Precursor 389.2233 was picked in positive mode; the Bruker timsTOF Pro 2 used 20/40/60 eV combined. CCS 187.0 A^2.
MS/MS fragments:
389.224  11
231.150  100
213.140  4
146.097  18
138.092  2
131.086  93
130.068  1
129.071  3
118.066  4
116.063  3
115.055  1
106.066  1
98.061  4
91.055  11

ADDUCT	[M+H]+
NEUTRAL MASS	388.2151
FORMULA	C25H28N2O2
DIAGNOSTIC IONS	91.055 = benzyl/tropylium
SMILES	CC1(C(=O)N2CC(CCN3CCCC3=O)c3ccccc32)CCc2ccccc21
